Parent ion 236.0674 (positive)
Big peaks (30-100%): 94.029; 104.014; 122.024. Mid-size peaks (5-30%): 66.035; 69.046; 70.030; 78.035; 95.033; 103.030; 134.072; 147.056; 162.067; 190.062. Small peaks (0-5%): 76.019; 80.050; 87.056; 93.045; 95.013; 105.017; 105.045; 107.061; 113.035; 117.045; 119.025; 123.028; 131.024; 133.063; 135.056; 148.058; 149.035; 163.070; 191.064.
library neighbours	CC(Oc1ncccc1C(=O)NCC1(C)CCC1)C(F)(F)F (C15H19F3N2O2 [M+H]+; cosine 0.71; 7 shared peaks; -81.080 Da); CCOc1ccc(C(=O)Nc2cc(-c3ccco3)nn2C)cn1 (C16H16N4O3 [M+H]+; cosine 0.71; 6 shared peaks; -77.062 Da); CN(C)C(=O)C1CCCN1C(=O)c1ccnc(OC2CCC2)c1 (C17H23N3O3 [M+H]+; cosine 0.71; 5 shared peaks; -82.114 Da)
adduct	[M+H-NH3]+
formula	C10H12N4O4
smiles	NC(=O)NCCNC(=O)c1cccc(C(=O)O)n1
instrument	Bruker timsTOF Pro 2
collision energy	40 eV
